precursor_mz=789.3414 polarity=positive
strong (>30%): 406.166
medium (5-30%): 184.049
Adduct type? [2M+Na]+. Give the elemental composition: C20H22FN5O2. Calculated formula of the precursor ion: C40H44F2N10NaO4+. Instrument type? Bruker timsTOF Pro 2. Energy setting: 60 eV. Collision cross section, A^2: 249.7.
